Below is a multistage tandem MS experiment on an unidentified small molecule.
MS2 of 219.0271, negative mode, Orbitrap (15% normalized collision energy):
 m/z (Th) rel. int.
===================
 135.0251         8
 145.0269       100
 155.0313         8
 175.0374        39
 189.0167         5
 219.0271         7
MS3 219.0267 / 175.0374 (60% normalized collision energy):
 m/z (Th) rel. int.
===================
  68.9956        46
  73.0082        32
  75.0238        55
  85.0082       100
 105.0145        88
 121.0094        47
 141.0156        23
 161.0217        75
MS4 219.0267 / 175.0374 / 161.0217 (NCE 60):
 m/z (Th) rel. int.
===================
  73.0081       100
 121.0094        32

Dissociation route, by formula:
C9H6F3O3-, minus CO2 gives C8H6F3O-, minus CH2 gives C7H4F3O-
ADDUCT	[M-H]-
FORMULA	C9H7F3O3
SMILES	c1cc(C(=O)O)c(OC)cc1C(F)(F)F
NAME	2-methoxy-4-(trifluoromethyl)benzoic acid
